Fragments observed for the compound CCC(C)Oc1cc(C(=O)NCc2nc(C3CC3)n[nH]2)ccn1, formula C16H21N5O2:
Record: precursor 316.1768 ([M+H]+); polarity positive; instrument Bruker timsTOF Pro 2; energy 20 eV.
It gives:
mass = { 121.040,122.024,122.072,139.051,177.103,178.087,242.104,260.115,298.167,316.177 };
int = { 4,6,41,5,5,8,9,100,3,83 };
ion = ["C6H5N2O+","C6H4NO2+","C6H8N3+","C6H7N2O2+","C10H13N2O+","C10H12NO2+","C12H12N5O+","C12H14N5O2+","C16H20N5O+","C16H22N5O2+"]
Ion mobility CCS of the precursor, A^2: 188.5
